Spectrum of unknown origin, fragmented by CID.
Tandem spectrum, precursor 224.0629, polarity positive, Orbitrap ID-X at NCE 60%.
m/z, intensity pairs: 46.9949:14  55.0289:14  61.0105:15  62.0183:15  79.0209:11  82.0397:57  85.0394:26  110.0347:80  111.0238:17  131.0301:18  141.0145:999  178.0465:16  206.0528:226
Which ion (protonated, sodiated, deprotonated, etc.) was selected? [M+H]+. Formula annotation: C10H7F2N3O. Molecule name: CRAC intermediate 1. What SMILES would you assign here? O=C(Nc1ccn[nH]1)c1c(F)cccc1F.
